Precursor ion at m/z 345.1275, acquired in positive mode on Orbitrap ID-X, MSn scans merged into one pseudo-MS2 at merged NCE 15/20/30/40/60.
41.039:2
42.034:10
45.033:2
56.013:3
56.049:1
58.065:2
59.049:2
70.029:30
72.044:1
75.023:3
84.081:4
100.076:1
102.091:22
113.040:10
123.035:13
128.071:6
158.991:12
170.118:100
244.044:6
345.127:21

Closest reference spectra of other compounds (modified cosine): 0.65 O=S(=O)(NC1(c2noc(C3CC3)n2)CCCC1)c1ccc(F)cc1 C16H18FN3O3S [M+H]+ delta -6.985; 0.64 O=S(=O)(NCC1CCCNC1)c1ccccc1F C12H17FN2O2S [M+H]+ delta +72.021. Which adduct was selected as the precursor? [M+H]+. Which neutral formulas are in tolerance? C11H26ClN4O2PS (-0.1 ppm), C15H21FN2O4S (-1.1 ppm), C16H25O4PS (-2.6 ppm); 40 CHNOPSFCl formulas within 5 ppm. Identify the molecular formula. C15H21FN2O4S. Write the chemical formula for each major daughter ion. 170.118 C9H16NO2+; 158.991 C6H4FO2S+; 102.091 C5H12NO+; 70.029 C3H4NO+; 42.034 C2H4N+. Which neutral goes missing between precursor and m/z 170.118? C6H6FNO2S. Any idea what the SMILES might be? CC1CN(C(=O)CCCNS(=O)(=O)c2ccc(F)cc2)CCO1.
